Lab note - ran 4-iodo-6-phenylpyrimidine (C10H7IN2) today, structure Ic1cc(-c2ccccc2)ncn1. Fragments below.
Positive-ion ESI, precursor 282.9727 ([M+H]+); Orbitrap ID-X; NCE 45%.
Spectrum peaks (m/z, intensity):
mzs = [102.0464,128.0494,129.0572,130.0651,155.0603,156.0681,282.9728];
intensities = [35,13,25,37,67,100,25];
ann = ["","","","","C10H7N2+","C10H8N2+","C10H8IN2+"]
